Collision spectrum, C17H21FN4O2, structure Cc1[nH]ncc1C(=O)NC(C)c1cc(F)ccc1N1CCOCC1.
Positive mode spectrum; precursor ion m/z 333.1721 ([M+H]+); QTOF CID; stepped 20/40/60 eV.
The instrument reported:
109.041 (46)
136.057 (18)
150.072 (19)
152.084 (13)
178.104 (12)
180.119 (14)
208.114 (100)
333.172 (27)
CCS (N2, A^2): 178.7
